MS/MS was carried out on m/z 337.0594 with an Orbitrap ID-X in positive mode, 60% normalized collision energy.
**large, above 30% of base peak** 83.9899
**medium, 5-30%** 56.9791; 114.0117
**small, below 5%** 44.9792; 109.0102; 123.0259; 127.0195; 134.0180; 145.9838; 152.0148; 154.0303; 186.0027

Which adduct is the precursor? [M+H]+
What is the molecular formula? C14H16N4S3
Precursor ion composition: C14H17N4S3+
Which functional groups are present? thioether; benzene ring
Best-matching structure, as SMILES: CC(C)SCc1nnc2sc(CSc3ccccc3)nn12
